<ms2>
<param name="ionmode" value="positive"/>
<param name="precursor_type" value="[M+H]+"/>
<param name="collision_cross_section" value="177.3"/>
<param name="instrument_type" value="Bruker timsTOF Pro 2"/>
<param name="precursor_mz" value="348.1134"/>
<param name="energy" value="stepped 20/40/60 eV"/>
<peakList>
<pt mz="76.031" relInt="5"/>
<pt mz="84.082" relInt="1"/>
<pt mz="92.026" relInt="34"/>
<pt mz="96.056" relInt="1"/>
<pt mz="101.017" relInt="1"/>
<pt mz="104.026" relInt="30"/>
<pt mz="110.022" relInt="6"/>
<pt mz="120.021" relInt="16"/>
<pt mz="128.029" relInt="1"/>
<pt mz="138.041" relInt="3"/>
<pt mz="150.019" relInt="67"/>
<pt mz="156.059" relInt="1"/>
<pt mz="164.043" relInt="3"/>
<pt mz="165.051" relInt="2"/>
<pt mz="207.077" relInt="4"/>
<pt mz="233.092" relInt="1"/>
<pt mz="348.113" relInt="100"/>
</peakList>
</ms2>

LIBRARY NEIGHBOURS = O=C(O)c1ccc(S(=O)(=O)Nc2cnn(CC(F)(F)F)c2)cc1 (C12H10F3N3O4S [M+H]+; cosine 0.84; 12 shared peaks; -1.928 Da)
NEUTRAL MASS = 347.1052
CANDIDATE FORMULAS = C15H17N5O3S (+2.6 ppm), C15H17F4N3S (-5.2 ppm), C10H17F4N5O2S (+6.4 ppm), C12H18F5N3OS (-8.5 ppm), C12H19Cl2N7O (+9.5 ppm); 82 CHNOPSFCl formulas within 10 ppm
FORMULA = C15H17N5O3S
RDBE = 10
GROUPS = amide, nitro, benzene ring
SMILES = Cc1nsc(N2CCCN(C(=O)c3ccc([N+](=O)[O-])cc3)CC2)n1
